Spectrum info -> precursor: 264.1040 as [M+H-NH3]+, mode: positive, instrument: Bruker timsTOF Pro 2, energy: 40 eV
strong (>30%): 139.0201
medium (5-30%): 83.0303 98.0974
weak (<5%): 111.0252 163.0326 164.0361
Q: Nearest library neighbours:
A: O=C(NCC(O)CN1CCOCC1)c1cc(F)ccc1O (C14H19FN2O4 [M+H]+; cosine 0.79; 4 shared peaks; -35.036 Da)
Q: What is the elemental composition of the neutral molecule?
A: C14H17FN2O3
Q: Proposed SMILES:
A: NC(=O)CN(C(=O)c1c(O)cccc1F)C1CCCC1
